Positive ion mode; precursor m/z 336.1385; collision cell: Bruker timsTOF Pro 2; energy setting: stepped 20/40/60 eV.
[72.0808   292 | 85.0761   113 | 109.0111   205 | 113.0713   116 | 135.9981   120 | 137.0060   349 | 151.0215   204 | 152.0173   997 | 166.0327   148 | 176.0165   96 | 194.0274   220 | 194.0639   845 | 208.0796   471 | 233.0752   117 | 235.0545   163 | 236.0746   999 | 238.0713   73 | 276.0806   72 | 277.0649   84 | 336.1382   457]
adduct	[M+H]+
formula	C16H21N3O3S
rdbe	8
smiles	CC(C)NC(=O)CSc1ccccc1C(=O)N1CCNC(=O)C1
